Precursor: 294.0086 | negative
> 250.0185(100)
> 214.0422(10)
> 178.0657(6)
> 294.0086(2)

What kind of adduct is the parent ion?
[M-H]-
Monoisotopic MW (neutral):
295.0167
Formula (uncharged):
C14H11Cl2NO2
Key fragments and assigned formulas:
250.0185 C13H10Cl2N-; 214.0422 C13H9ClN-; 178.0657 C13H8N-
What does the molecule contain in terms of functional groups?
carboxylic acid, aniline nitrogen, benzene ring, aryl chloride
Name:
diclofenac
Candidate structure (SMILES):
O=C(O)Cc1ccccc1Nc1c(Cl)cccc1Cl
MS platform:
Orbitrap ID-X, MSn scans merged into one pseudo-MS2
Energy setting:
stepped or merged NCE 15/20/40/60
